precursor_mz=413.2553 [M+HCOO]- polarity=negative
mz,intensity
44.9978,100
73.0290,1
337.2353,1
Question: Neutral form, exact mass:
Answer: 368.2563
Question: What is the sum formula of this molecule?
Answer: C21H36O5
Question: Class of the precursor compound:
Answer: Steroids and steroid derivatives / Hydroxysteroids
Question: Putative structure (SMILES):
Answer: CC12CCC(O)CC1CCC1C2C(O)CC2(C)C1CCC2(O)C(O)CO
Question: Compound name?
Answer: Cortol
Question: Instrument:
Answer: Orbitrap ID-X
Question: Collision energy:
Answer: NCE 60
